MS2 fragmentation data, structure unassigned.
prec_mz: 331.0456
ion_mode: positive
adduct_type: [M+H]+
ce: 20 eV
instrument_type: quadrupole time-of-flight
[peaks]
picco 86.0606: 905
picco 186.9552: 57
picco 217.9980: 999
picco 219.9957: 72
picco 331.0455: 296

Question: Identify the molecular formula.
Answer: C13H16BrFN2O2
Question: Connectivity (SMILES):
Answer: CN(Cc1cc(Br)ccc1F)C(=O)C1COCCN1
Question: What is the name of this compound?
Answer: N-[(5-bromo-2-fluorophenyl)methyl]-N-methylmorpholine-3-carboxamide
